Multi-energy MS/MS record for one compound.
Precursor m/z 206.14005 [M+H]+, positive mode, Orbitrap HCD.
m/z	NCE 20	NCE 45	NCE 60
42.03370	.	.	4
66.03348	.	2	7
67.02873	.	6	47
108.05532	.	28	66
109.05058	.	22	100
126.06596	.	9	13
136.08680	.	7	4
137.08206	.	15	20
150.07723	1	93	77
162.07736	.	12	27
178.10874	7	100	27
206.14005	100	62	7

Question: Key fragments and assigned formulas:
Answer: 178.10874 C8H12N5+, 162.07736 C7H8N5+, 150.07723 C6H8N5+
Question: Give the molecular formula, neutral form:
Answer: C10H15N5
Question: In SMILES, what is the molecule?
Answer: CCN(CC)c1cc(C)nc2ncnn12
Question: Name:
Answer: trapidil
